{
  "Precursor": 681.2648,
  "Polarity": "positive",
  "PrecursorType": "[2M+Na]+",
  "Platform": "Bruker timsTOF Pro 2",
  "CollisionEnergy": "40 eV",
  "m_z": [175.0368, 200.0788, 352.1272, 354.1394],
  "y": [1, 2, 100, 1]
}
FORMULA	C17H19N3O4
SMILES	COc1ccccc1C(=O)N1CCCCC1c1[nH]ncc1C(=O)O
NAME	5-[1-(2-methoxybenzoyl)piperidin-2-yl]-1H-pyrazole-4-carboxylic acid
